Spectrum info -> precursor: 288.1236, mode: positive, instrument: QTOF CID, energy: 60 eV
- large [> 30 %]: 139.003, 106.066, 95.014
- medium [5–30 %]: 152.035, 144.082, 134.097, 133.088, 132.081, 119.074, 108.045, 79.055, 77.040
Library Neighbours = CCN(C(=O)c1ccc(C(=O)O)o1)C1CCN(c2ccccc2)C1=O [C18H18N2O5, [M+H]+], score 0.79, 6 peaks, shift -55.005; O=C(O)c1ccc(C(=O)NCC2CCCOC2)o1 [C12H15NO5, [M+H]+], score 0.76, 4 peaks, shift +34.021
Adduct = [M+H]+
Formula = C16H17NO4
Diagnostic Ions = 77.040 = phenyl
Rdbe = 9
Smiles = CC(C)c1ccc(N(C)C(=O)c2ccc(C(=O)O)o2)cc1
